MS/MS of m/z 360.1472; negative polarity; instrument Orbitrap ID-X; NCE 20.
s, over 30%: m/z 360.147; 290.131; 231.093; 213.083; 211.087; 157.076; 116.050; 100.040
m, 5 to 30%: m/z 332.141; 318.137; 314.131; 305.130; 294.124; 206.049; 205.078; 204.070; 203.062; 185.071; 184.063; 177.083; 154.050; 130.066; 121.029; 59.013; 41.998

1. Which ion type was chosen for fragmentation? [M-H]-
2. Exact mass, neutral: 361.1550
3. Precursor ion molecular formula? C17H19FN5O3-
4. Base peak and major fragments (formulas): 290.131 C15H17FN3O2-; 157.076 C10H9N2-; 100.040 C4H6NO2-
5. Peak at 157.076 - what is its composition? C10H9N2-
6. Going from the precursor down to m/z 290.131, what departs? C2H2N2O
7. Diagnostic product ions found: 41.998 = cyanate
8. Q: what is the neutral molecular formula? C17H20FN5O3
9. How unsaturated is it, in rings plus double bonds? 10
10. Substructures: amide, alcohol, benzene ring, pyrrolidine, aryl fluoride
11. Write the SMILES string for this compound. CC(=O)N1CC(O)CC1C(=O)Nc1nnn(Cc2ccccc2F)c1C
